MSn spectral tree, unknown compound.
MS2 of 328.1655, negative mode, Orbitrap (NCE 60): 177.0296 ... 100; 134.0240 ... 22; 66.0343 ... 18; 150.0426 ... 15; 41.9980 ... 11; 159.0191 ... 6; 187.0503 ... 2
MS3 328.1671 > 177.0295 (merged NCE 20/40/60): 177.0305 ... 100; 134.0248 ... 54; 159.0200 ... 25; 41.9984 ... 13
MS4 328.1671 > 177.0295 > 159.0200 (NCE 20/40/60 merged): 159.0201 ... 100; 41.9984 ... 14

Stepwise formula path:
C18H22N3O3- -(C10H17N)-> C8H5N2O3- -(H2O)-> C8H3N2O2-
State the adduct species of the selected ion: [M-H]-
What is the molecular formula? C18H23N3O3
Structure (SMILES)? COc1ccc(C(N)=O)cc1NC(=O)C(CC(C)C)n1cccc1
